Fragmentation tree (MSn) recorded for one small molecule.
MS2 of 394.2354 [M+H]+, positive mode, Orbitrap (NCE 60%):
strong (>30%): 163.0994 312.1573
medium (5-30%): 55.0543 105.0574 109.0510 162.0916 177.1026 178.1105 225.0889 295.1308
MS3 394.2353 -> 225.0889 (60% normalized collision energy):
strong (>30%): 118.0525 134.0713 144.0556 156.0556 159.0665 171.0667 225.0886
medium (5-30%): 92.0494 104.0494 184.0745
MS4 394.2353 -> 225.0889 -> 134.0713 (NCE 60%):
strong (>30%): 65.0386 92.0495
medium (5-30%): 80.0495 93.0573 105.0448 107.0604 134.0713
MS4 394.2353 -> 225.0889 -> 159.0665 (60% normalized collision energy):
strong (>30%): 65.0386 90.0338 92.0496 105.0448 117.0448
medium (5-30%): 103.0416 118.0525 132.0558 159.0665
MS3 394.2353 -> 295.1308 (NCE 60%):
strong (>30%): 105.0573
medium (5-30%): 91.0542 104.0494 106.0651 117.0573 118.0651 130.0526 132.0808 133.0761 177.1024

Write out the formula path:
C21H28N7O+ -(C10H19NO)-> C11H9N6+ -(C3H2N2)-> C8H7N4+
C21H28N7O+ -(C6H13N)-> C15H15N6O+
Q: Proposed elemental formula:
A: C21H27N7O
Q: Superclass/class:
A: Organoheterocyclic compounds > Oxazinanes > Morpholines
Q: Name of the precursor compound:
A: Reversine
Q: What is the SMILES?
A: c1nc2nc(Nc3ccc(N4CCOCC4)cc3)nc(NC3CCCCC3)c2[nH]1
